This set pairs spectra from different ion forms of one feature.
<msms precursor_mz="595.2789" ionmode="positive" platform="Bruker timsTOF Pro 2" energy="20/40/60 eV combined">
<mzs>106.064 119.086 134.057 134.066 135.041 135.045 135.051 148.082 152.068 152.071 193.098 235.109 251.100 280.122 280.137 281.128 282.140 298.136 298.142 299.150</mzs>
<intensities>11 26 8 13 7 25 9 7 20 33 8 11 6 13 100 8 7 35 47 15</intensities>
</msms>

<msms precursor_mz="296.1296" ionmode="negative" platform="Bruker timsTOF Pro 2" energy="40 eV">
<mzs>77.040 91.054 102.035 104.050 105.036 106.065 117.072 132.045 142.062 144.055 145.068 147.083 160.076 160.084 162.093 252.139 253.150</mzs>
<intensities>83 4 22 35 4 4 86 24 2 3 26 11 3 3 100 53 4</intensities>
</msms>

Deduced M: 297.1358 from 595.2789 as [2M+H]+, 297.1369 from 296.1296 as [M-H]-.
Give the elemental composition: C18H19NO3
Annotated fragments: from the [2M+H]+ precursor, 280.137 C18H18NO2+, 152.071 C8H10NO2+, 135.045 C8H7O2+, 119.086 C9H11+, 106.064 C7H8N+
Structure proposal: c1c(C)cccc1CCC(=O)NCc1cccc(C(=O)O)c1
